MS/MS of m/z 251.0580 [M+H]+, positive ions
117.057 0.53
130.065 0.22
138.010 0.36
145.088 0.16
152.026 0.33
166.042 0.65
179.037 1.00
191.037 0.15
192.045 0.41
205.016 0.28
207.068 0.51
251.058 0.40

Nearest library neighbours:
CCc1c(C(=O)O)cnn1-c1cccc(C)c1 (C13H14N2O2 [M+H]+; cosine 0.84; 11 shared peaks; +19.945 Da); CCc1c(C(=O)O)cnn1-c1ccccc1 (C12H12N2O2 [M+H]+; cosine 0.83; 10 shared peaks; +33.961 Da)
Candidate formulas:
C12H11ClN2O2 (-0.7 ppm), C8H9F3N4S (+2.9 ppm), C10H15FO2S2 (+3.9 ppm), C7H14ClF3N2S (-4.4 ppm), C7H11ClF4N2O (+4.5 ppm); 14 CHNOPSFCl formulas within 5 ppm
What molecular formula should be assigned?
C12H11ClN2O2
Can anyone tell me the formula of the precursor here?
C12H12ClN2O2+
Any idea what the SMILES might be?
CCc1c(C(=O)O)cnn1-c1ccc(Cl)cc1
Which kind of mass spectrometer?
Orbitrap ID-X
CE:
45% (normalized)
